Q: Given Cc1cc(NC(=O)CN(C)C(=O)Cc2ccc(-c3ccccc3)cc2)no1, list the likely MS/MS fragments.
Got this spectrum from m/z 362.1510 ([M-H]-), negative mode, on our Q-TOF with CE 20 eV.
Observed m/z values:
strong (>30%): 168.078 [C7H10N3O2-] 264.105 [C17H14NO2-]
medium (5-30%): 97.041 [C4H5N2O-]
